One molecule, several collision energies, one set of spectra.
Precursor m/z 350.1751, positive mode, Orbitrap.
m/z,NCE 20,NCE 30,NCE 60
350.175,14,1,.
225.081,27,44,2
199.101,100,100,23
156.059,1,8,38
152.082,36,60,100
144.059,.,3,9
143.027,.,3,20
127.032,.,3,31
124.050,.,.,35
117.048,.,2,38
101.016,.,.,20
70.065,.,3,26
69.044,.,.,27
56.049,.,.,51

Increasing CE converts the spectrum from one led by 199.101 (C8H15N4S+) to one led by 152.082 (C7H10N3O+).
adduct	[M+H]+
fragments	225.081 C9H13N4OS+, 199.101 C8H15N4S+, 156.059 C6H10N3S+, 152.082 C7H10N3O+, 127.032 C5H7N2S+, 124.050 C5H6N3O+, 101.016 C3H5N2S+, 70.065 C4H8N+
formula	C15H23N7OS
smiles	CCc1nsc(N2CCN(C(=O)Nc3cn(C)nc3CC)CC2)n1
